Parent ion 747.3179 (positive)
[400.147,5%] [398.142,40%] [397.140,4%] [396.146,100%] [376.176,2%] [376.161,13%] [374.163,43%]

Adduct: [2M+H]+
Neutral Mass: 373.1557
Formula: C20H24ClN3O2
Fragments: 374.163 C20H25ClN3O2+
Rdbe: 10
Instrument: Bruker timsTOF Pro 2
Collision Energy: 20 eV
Ccs: 253.4
